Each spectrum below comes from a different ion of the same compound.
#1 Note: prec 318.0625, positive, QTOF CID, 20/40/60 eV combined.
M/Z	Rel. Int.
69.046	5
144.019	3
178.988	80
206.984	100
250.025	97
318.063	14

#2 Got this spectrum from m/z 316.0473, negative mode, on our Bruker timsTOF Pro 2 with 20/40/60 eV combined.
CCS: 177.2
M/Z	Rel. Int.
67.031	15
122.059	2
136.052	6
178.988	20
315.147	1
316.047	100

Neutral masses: 317.0552 from 318.0625 as [M+H]+; 317.0546 from 316.0473 as [M-H]-.
1. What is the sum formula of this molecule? C13H11ClF3N3O
2. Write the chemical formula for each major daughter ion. from the [M-H]- precursor, 178.988 C7H3ClF3-, 136.052 C6H6N3O-, 67.031 C3H3N2-
3. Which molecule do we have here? 3-chloro-N-[2-(1H-imidazol-1-yl)ethyl]-5-(trifluoromethyl)benzamide
4. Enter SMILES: O=C(NCCn1ccnc1)c1cc(Cl)cc(C(F)(F)F)c1
